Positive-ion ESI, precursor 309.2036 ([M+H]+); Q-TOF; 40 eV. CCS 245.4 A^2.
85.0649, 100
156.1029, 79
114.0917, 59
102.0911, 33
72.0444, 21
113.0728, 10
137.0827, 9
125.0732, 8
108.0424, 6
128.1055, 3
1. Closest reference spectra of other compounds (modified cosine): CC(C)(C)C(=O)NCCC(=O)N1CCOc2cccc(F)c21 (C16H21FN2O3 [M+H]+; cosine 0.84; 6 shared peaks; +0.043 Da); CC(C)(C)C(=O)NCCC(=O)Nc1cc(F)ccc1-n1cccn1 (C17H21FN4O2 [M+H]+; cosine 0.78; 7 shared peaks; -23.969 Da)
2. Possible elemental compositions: C14H24N6O2 (+0.8 ppm), C12H29N4O3P (-4.6 ppm), C18H28O4 (-7.9 ppm); 17 CHNOPSFCl formulas within 10 ppm
3. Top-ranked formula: C14H24N6O2
4. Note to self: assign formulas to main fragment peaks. 156.1029 C8H14NO2+; 114.0917 C6H12NO+; 85.0649 C5H9O+
5. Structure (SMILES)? CC(C)CC(=O)NCCC(=O)NC(C)c1nnnn1C1CC1
